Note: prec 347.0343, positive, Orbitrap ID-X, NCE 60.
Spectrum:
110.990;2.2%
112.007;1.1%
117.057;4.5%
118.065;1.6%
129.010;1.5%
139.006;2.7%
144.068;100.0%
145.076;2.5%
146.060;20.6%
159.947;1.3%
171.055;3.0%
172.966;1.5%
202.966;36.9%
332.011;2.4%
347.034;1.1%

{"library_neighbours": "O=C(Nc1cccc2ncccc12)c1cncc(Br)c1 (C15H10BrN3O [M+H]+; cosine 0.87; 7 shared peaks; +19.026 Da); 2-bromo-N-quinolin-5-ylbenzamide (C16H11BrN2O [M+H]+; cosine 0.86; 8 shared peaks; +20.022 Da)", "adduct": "[M+H]+", "formula": "C17H12Cl2N2O2", "fragments": "202.966 C8H5Cl2O2+; 144.068 C9H8N2+", "smiles": "COc1c(Cl)cc(C(=O)Nc2cccc3ncccc23)cc1Cl", "name": "3,5-dichloro-4-methoxy-N-(5-quinolinyl)benzamide"}
